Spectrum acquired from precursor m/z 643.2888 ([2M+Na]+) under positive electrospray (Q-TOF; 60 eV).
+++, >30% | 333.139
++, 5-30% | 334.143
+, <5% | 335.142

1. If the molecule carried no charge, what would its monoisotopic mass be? 310.1493
2. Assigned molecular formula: C16H20F2N2O2
3. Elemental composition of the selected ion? C32H40F4N4NaO4+
